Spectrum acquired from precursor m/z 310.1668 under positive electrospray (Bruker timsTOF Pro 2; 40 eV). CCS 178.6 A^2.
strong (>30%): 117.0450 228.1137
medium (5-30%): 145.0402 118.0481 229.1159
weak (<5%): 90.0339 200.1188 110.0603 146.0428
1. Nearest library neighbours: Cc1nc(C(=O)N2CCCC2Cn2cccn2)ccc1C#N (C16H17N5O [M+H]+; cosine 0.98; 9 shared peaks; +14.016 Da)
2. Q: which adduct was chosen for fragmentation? [M+H]+
3. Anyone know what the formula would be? C17H19N5O
4. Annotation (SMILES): c1cc(C#N)c(C)nc1C(=O)N1CCCC1Cn1cc(C)cn1
